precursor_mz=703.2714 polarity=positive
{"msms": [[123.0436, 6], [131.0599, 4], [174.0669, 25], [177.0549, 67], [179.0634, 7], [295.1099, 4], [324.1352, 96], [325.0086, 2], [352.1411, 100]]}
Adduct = [2M+H]+
Neutral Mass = 351.1331
Formula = C18H17N5O3
Fragments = 352.1411 C18H18N5O3+; 177.0549 C10H9O3+; 123.0436 C7H7O2+
Smiles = Cc1c(NC(=O)c2ccc3c(c2)OCCCO3)cccc1-n1cnnn1
Instrument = Bruker timsTOF Pro 2
Collision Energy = stepped 20/40/60 eV
Ccs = 270.5
